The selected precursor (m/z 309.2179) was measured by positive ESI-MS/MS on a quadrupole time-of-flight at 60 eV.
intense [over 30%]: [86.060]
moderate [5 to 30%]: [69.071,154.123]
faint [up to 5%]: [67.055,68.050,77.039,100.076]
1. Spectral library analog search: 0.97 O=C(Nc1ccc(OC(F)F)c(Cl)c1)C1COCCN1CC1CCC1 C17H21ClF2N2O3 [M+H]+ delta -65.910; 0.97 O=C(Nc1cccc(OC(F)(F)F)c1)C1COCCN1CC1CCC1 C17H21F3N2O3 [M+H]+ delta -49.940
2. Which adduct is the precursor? [M+H]+
3. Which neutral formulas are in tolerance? C10H28N8OS (-0.2 ppm), C14H29FN2O4 (-1.7 ppm), C17H28N2O3 (+2.0 ppm), C16H33ClO3 (-3.9 ppm), C17H28F4 (-6.8 ppm); 15 CHNOPSFCl formulas within 10 ppm
4. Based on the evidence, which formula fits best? C17H28N2O3
5. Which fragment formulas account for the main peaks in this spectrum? 154.123 C9H16NO+, 86.060 C4H8NO+, 69.071 C5H9+
6. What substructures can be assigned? amide; tertiary amine; morpholine
7. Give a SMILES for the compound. O=C(NC1CC12CCOCC2)C1COCCN1CC1CCC1
